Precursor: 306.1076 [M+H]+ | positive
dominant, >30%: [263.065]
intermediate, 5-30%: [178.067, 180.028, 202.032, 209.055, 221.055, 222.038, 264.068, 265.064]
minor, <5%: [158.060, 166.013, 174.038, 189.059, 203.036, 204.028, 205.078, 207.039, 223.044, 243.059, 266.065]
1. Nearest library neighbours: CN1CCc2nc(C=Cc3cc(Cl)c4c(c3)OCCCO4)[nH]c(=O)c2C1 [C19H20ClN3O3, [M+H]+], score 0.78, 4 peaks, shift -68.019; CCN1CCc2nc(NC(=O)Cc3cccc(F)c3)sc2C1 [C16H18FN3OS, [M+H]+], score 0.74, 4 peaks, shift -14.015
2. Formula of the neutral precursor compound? C15H16FN3OS
3. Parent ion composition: C15H17FN3OS+
4. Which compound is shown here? 7-fluoro-6-{2-[2-(methylamino)ethyl]-1,3-thiazol-4-yl}-1,2,3,4-tetrahydroquinolin-2-one
5. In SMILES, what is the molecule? N(C)CCc1nc(-c2cc3c(cc2F)NC(=O)CC3)cs1
6. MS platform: Bruker timsTOF Pro 2
7. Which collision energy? 40 eV
8. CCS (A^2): 174.0
